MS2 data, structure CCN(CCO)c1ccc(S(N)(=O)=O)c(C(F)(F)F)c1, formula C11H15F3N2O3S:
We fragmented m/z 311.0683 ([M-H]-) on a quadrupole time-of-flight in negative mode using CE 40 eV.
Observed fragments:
77.9663 40 NO2S-
100.0196 18
183.9877 100 C7H3FNO2S-
187.0497 77
203.9937 15 C7H4F2NO2S-
224.0003 27 C7H5F3NO2S-
232.0953 13 C11H13F3NO-
251.0110 21 C8H6F3N2O2S-
CCS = 168.6
